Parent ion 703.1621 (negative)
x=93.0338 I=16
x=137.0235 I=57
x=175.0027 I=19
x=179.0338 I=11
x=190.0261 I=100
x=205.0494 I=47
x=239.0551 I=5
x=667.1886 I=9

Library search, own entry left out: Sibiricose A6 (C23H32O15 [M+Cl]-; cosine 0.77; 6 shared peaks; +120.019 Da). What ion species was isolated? [M+Cl]-. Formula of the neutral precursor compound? C30H36O17. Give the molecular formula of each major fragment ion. 239.0551 C11H11O6-; 205.0494 C11H9O4-; 190.0261 C10H6O4-; 179.0338 C9H7O4-; 137.0235 C7H5O3-; 93.0338 C6H5O-. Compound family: Phenylpropanoids and polyketides > Cinnamic acids and derivatives. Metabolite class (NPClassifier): Shikimates and Phenylpropanoids / Phenylpropanoids (C6-C3). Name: Tenuifoliside B. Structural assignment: C1(O)C(COC(=O)c2ccc(O)cc2)OC(OC2(CO)OC(CO)C(O)C2OC(=O)C=Cc2cc(OC)c(O)c(OC)c2)C(O)C1O. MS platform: Orbitrap ID-X. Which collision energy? stepped or merged NCE 15/20/60.
